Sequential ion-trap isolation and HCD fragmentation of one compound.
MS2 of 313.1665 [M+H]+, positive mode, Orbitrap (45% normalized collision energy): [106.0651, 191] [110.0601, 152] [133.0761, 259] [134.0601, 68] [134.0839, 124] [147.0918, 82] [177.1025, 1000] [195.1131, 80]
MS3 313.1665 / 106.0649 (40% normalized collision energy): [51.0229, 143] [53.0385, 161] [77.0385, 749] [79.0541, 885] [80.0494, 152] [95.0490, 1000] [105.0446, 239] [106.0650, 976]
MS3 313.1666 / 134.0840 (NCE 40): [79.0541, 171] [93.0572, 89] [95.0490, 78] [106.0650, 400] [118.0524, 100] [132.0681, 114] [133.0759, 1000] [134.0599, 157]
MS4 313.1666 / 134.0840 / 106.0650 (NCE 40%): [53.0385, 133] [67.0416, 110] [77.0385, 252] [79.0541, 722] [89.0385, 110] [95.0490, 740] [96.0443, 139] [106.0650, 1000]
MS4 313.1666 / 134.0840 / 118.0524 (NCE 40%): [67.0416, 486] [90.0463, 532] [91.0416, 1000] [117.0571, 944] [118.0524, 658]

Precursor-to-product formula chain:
C17H21N4O2+, minus C9H11N2O2 gives C8H10N2+, minus CH2N gives C7H8N+
C17H21N4O2+, minus C9H11N2O2 gives C8H10N2+, minus CH4 gives C7H6N2+
{"formula": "C17H20N4O2", "smiles": "Cc1cccc(C(=O)NCc2cccc(N3CCOCC3)n2)n1"}
